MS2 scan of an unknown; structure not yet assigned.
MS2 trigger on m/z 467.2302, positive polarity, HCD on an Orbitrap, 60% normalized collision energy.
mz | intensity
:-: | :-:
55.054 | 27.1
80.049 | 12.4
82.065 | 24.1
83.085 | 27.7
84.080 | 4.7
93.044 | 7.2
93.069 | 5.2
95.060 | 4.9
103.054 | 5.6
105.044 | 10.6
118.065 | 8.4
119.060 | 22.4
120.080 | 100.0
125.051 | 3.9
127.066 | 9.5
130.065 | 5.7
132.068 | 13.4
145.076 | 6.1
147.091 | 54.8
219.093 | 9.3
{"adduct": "[M+H]+", "formula": "C23H27FN8O2", "smiles": "O=C(Nc1ccc(F)c(NC(=O)C2CCCCC2)c1)C1CCN(c2ccc3nnnn3n2)CC1"}
